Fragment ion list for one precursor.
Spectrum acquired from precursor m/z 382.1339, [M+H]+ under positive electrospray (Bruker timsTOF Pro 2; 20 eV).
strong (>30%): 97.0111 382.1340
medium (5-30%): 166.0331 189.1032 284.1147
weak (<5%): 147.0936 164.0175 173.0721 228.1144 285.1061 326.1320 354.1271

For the [M+H]+ case the neutral comes to 382.1339 - 1.0073 = 381.1266 Da.
There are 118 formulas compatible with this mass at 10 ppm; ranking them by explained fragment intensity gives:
C14H22F2N3O5P +0.3 ppm, 100%
C13H18F3N5O5 +1.6 ppm, 100%
C19H19N5O2S +1.8 ppm, 100%
C19H19N5O2S or C13H18F3N5O5? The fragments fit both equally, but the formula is C19H19N5O2S (+1.8 ppm, RDBE 13).
Product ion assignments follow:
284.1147 C14H14N5O2+, loss of C5H6S
189.1032 C11H13N2O+, loss of C8H7N3OS
97.0111 C5H5S+, loss of C14H15N5O2
For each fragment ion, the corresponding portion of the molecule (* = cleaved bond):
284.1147 *n1cc(C(=O)N2CCc3c(cccc3NC(C)=O)C2)nn1
189.1032 *N1CCc2c(cccc2NC(C)=O)C1
97.0111 *Cc1cccs1
Answer: C19H19N5O2S, CC(=O)Nc1cccc2c1CCN(C(=O)c1cn(Cc3cccs3)nn1)C2
